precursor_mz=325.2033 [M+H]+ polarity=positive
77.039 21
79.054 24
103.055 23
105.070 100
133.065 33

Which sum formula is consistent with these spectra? C19H24N4O. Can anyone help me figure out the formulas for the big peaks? 133.065 C9H9O+; 105.070 C8H9+; 103.055 C8H7+; 77.039 C6H5+. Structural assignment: Cc1ccc(C(=O)N2CCC(c3n[nH]c(C4CC4)n3)CC2)c(C)c1. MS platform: Bruker timsTOF Pro 2. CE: 60 eV. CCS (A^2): 181.0.
